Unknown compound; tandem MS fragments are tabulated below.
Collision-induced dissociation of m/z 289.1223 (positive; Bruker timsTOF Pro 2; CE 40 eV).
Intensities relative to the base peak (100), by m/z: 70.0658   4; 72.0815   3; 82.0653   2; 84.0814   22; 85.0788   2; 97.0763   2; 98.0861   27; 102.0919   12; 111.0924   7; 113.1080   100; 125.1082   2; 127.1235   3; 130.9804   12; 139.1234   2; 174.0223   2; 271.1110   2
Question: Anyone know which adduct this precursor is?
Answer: [M+H]+
Question: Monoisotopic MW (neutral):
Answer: 288.1144
Question: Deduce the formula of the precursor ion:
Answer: C12H21N2O4S+
Question: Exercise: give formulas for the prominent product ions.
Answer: 113.1080 C6H13N2+, 98.0861 C5H10N2+, 84.0814 C5H10N+
Question: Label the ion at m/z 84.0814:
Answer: C5H10N+
Question: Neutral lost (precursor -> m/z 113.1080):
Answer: C6H8O4S
Question: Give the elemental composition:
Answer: C12H20N2O4S
Question: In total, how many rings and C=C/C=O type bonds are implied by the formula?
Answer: 4
Question: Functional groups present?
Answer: alcohol; tertiary amine; sulfonamide; piperazine; furan
Question: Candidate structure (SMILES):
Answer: CC(O)CN1CCN(S(=O)(=O)c2ccco2)C(C)C1
